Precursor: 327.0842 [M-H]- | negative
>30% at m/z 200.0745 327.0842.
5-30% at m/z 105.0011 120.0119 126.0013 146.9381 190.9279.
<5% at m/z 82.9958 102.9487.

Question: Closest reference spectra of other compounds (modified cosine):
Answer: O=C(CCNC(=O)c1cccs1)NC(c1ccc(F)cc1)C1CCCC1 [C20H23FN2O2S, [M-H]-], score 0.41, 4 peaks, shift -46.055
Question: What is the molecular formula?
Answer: C14H20N2O3S2
Question: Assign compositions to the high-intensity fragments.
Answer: 200.0745 C9H14NO2S-, 126.0013 C5H4NOS-, 120.0119 C3H6NO2S-, 105.0011 C3H5O2S-, 82.9958 C4H3S-
Question: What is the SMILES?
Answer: O=C(NCC1CCN(S(=O)(=O)C2CC2)CC1)c1ccsc1
Question: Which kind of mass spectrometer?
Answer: Orbitrap ID-X
Question: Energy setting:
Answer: NCE 20
